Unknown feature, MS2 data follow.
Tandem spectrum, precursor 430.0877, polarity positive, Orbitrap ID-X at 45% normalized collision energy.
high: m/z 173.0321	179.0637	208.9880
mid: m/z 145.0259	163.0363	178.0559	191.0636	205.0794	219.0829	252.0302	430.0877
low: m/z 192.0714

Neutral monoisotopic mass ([M+H]+): 430.0877 - 1.0073 = 429.0804 Da
formula_candidates=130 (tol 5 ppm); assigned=C18H18F3N3O2S2; error=+2.7 ppm; rdbe=10
Annotated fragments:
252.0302 C9H9F3NO2S+, loss of C9H10N2S
208.9880 C7H4F3O2S+, loss of C11H15N3S
205.0794 C11H13N2S+, loss of C7H6F3NO2S
191.0636 C10H11N2S+, loss of C8H8F3NO2S
179.0637 C9H11N2S+, loss of C9H8F3NO2S
178.0559 C9H10N2S+, loss of C9H9F3NO2S
145.0259 C7H4F3+, loss of C11H15N3O2S2
Observed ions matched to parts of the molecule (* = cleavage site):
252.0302 *CCNS(=O)(=O)c1cccc(C(F)(F)F)c1
208.9880 *S(=O)(=O)c1cccc(C(F)(F)F)c1
205.0794 *CCn1nc(C)c(-c2ccsc2)c1C
191.0636 *Cn1nc(C)c(-c2ccsc2)c1C
With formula C18H18F3N3O2S2, the structure that explains the spectrum is Cc1nn(CCNS(=O)(=O)c2cccc(C(F)(F)F)c2)c(C)c1-c1ccsc1.
